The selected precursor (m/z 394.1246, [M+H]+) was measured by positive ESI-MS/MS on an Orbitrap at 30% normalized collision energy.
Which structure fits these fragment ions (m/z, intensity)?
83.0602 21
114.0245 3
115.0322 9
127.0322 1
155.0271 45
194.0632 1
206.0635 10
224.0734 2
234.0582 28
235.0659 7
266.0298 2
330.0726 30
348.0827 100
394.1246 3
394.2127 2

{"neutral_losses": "C2H6O (ethanol) to 348.0827", "formula": "C18H23N3O3S2", "smiles": "CCOC(=O)c1c(NC(=O)CSc2nccn2C)sc2c1CCCCC2"}
